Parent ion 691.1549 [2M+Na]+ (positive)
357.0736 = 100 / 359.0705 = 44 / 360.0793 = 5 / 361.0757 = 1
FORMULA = C15H15ClN4O3
INSTRUMENT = Bruker timsTOF Pro 2
COLLISION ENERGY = 20 eV
CCS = 245.6
